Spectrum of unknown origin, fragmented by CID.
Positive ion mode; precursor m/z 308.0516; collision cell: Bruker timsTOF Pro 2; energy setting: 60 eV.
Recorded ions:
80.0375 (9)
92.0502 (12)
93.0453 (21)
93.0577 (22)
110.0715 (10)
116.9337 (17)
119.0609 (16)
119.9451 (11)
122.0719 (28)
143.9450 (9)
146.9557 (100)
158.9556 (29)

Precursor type [M+H]+; M(neutral) = 308.0516 - 1.0073 = 307.0443 Da.
Elemental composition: C12H14BrN5, +3.5 ppm, RDBE 8.
Identify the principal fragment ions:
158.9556 C4H4BrN2+, loss of C8H11N3
146.9557 C3H4BrN2+, loss of C9H11N3
122.0719 C6H8N3+, loss of C6H7BrN2
119.0609 C7H7N2+, loss of C5H8BrN3
110.0715 C5H8N3+, loss of C7H7BrN2
93.0453 C5H5N2+, loss of C7H10BrN3
92.0502 C6H6N+, loss of C6H9BrN4
Substructure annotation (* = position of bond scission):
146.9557 *n1cc(Br)cn1
122.0719 *CNc1ncc(C)cn1
119.0609 *CC1(n2cc(*)cn2)CC1
110.0715 *Nc1ncc(C)cn1
Structure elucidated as Cc1cnc(NCC2(n3cc(Br)cn3)CC2)nc1; its formula is C12H14BrN5.
